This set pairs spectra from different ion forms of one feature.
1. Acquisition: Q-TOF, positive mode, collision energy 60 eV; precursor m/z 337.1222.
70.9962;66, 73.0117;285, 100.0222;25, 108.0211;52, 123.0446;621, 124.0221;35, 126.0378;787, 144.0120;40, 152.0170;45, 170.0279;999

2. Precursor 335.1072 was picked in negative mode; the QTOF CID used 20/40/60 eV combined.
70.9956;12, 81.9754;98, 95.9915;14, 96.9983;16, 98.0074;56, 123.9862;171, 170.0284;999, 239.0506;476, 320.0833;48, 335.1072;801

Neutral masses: 336.1149 from 337.1222 as [M+H]+, 336.1145 from 335.1072 as [M-H]-.
Elemental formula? C16H20N2O4S. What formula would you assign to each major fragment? from the [M-H]- precursor, 320.0833 C15H16N2O4S-; 239.0506 C10H11N2O3S-; 170.0284 C7H8NO2S-; 123.9862 C5H2NOS-; 98.0074 C4H4NS-. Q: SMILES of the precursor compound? CCOC(=O)c1sc(C(C)NC(=O)c2ccc(CC)o2)nc1C. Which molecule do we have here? ethyl 2-{1-[(5-ethylfuran-2-yl)formamido]ethyl}-4-methyl-1,3-thiazole-5-carboxylate.
